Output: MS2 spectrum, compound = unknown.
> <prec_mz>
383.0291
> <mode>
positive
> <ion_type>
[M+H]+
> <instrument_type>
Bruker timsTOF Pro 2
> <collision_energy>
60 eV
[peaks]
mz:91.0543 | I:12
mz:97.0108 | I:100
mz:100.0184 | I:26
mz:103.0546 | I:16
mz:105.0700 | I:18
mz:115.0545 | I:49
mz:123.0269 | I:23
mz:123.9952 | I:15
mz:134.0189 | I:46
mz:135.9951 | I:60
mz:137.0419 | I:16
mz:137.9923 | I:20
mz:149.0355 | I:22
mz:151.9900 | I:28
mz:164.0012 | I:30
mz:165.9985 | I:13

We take [M+H]+, so the intact neutral weighs 383.0291 - 1.0073 = 382.0218 Da.
formula_candidates=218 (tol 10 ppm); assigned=C16H15ClN2O3S2; error=+1.5 ppm; rdbe=10
Candidate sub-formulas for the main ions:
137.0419 C8H9S+, loss of C8H7ClN2O3S
135.9951 C7H3ClN+, loss of C9H13NO3S2
134.0189 C8H6S+, loss of C8H10ClN2O3S
123.0269 C7H7S+, loss of C9H9ClN2O3S
100.0184 C7H2N+, loss of C9H14ClNO3S2
97.0108 C5H5S+, loss of C11H11ClN2O3S
Bond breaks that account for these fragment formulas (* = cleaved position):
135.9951 *c1ccc(Cl)cc1C#N
100.0184 *c1ccc(*)c(C#N)c1
97.0108 *C(*)c1ccsc1
The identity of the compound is N#Cc1cc(Cl)ccc1S(=O)(=O)N1CC(CO)C(c2ccsc2)C1, formula C16H15ClN2O3S2.
